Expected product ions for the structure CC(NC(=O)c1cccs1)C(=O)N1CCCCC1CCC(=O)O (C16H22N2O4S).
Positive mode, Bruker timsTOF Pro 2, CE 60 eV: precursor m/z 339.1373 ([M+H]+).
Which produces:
s, above 30% of base peak:
110.9903 [C5H3OS+]
m, 5-30%:
140.1074 [C8H14NO+] 122.0969 [C8H12N+]
w, below 5%:
82.9958 [C4H3S+] 81.0707 [C6H9+] 95.0862 [C7H11+] 96.0822 [C6H10N+]
